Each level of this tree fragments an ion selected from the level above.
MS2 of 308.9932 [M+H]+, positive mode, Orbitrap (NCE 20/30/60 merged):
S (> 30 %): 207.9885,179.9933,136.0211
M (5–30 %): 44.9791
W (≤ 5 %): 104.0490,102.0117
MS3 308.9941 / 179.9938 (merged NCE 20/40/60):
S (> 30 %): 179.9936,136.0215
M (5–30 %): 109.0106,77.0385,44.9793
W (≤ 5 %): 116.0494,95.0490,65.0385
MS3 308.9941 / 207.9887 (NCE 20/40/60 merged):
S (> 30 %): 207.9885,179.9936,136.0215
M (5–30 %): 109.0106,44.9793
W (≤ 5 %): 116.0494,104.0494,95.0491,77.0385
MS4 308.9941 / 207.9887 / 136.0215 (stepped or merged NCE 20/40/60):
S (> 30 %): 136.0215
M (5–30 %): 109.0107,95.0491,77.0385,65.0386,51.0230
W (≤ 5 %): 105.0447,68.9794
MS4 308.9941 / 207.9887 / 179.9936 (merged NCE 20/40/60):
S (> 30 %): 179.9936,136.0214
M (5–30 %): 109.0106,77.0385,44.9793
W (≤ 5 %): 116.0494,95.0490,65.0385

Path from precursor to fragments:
C11H9N4OS3+, minus C3H3N3OS gives C8H6NS2+
C11H9N4OS3+, minus C2H3N3S gives C9H6NOS2+, minus C2OS gives C7H6NS+
C11H9N4OS3+, minus C2H3N3S gives C9H6NOS2+, minus CO gives C8H6NS2+
- Chemical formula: C11H8N4OS3
- Identify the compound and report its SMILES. O=C(CSc1nc2ccccc2s1)Nc1nncs1
- Chemical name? 2-(1,3-benzothiazol-2-ylsulfanyl)-N-(1,3,4-thiadiazol-2-yl)acetamide
